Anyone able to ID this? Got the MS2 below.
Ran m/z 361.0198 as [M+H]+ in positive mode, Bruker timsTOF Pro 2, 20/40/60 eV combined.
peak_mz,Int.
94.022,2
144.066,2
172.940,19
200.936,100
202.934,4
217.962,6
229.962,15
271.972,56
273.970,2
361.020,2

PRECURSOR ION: C13H15BrFN2O4+
FRAGMENTS: 271.972 C10H8BrFNO2+, 229.962 C8H6BrFNO+, 217.962 C7H6BrFNO+, 200.936 C7H3BrFO+, 172.940 C6H3BrF+
FORMULA: C13H14BrFN2O4
SMILES: Brc1ccc(F)cc1C(=O)NCCC(=O)NCC(=O)OC
